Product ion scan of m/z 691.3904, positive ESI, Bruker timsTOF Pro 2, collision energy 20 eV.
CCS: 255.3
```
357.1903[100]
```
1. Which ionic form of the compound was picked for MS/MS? [2M+Na]+
2. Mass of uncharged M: 334.2005
3. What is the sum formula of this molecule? C17H26N4O3
4. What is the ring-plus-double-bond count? 7
